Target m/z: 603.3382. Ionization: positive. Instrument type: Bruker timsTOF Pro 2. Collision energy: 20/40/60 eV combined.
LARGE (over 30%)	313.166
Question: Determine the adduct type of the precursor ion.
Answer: [2M+Na]+
Question: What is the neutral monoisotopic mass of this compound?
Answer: 290.1743
Question: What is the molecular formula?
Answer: C15H22N4O2
